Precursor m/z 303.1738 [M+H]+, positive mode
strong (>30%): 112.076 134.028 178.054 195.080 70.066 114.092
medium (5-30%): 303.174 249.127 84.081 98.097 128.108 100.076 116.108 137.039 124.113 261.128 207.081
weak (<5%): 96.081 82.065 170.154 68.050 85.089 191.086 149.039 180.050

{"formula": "C14H26N2O3S", "fragments": "178.054 C6H12NO3S+; 134.028 C4H8NO2S+; 112.076 C6H10NO+", "groups": "sulfonamide, morpholine", "smiles": "CC1CN(S(=O)(=O)N(CC2CC2)CC2CC2)C(C)CO1", "instrument": "Bruker timsTOF Pro 2", "collision_energy": "stepped 20/40/60 eV", "ccs": "163.7"}
